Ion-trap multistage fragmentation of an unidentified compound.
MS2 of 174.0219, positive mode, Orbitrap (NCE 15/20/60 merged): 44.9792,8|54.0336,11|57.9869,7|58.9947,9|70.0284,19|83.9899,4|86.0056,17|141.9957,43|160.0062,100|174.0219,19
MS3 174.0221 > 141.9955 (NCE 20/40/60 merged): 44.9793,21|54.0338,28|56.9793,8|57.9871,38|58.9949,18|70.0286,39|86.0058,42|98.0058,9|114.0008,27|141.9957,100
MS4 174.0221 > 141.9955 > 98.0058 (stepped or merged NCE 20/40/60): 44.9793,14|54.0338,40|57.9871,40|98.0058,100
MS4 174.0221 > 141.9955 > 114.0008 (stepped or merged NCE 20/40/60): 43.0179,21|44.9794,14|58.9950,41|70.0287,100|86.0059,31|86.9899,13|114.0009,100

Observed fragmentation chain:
C6H8NO3S+ -(CH4O)-> C5H4NO2S+ -(CO2)-> C4H4NS+
C6H8NO3S+ -(CH4O)-> C5H4NO2S+ -(CO)-> C4H4NOS+
Adduct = [M+H]+
Formula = C6H7NO3S
Smiles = COCc1ncc(C(=O)O)s1
